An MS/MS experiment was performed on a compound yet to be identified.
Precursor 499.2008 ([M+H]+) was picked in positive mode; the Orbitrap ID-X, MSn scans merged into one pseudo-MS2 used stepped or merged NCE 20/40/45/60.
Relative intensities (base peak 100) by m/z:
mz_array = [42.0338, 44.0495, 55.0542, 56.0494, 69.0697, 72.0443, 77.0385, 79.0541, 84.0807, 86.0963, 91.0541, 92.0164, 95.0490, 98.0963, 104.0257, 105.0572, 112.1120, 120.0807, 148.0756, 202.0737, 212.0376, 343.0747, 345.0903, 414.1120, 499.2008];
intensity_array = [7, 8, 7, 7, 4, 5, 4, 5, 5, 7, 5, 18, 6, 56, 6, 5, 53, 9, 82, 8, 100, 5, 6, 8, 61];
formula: C25H30N4O5S
smiles: OC(=C1C(=O)C(=O)N(CCN2CCCCC2)C1c1cccnc1)c1ccc(S(=O)(=O)N(C)C)cc1
